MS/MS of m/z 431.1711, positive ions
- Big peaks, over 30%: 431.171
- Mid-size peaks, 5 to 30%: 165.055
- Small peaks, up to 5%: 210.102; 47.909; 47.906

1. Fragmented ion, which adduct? [M+H]+
2. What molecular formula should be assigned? C24H22N4O4
3. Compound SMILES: COc1ccc(C(=O)NCC(=O)Nc2ccc(-n3cnc4ccccc43)cc2)cc1OC
4. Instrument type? Orbitrap ID-X
5. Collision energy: NCE 20
